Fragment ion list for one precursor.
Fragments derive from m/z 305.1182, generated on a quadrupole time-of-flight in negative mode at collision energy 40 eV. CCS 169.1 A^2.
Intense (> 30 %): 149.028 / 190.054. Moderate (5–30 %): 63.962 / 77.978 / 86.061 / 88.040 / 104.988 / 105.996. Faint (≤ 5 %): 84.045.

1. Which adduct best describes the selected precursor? [M-H]-
2. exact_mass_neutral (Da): 306.1249
3. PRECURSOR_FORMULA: C12H21N2O5S-
4. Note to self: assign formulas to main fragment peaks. 190.054 C7H12NO3S-, 149.028 C5H9O3S-, 104.988 C2H3NO2S-, 86.061 C4H8NO-, 63.962 O2S-
5. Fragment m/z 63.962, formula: O2S-
6. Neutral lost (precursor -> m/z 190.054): C5H9NO2
7. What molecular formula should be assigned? C12H22N2O5S
8. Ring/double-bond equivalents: 3
9. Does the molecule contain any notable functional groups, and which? amide, sulfonamide, morpholine
10. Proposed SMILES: CC(NS(=O)(=O)CC1CCOC1)C(=O)N1CCOCC1
